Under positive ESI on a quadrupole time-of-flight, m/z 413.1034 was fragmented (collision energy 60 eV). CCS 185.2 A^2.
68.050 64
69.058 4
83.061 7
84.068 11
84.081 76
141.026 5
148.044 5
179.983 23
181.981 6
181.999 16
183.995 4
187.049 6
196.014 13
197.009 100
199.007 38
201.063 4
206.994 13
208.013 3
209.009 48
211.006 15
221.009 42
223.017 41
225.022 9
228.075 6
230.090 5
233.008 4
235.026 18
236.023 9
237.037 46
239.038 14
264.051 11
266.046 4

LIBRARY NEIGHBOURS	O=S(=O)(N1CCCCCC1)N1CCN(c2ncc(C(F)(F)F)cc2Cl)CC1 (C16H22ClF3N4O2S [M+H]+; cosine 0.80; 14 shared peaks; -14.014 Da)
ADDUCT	[M+H]+
FORMULA	C15H20ClF3N4O2S
SMILES	O=S(=O)(N1CCCCC1)N1CCN(c2ncc(C(F)(F)F)cc2Cl)CC1
NAME	1-[3-chloro-5-(trifluoromethyl)pyridin-2-yl]-4-(piperidine-1-sulfonyl)piperazine
